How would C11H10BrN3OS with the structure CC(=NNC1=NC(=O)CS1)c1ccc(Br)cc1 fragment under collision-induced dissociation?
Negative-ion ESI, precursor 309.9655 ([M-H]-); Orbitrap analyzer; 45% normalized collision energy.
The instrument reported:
BIG PEAKS: 235.9830 [C9H7BrN3-] | MID-SIZE PEAKS: 68.0011 [C2N2O-] 72.9749 [C2HOS-] 78.9184 [Br-] 113.9892 [C3H2N2OS-] 309.9667 [C11H9BrN3OS-] | SMALL PEAKS: 57.9751 [CNS-]
